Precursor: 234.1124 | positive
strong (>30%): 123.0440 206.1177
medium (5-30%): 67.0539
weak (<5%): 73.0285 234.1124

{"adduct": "[M+H-H2O]+", "candidate_formulas": "C13H17NO4 (-0.3 ppm), C7H18N5O3P (+3.8 ppm), C10H18FNO5 (-4.8 ppm); 5 CHNOPSFCl formulas within 5 ppm", "formula": "C13H17NO4", "smiles": "Cc1cc(C)c(C(=O)N2CCCCC2C(=O)O)o1", "instrument": "Orbitrap ID-X", "collision_energy": "merged NCE 20/30/60"}
